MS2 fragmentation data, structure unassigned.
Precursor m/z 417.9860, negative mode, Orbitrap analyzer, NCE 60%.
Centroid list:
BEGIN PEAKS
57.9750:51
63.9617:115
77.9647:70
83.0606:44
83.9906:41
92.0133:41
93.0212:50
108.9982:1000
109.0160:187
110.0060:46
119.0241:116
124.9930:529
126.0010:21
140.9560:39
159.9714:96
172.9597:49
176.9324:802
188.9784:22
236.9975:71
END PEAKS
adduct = [M-H]-
formula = C15H15Cl2N3O3S2
smiles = CCCNC(=O)NS(=O)(=O)c1cnccc1Sc1ccc(Cl)c(Cl)c1
name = 1-[[4-[(3,4-dichlorophenyl)thio]-3-pyridinyl]sulfonyl]-3-propylurea
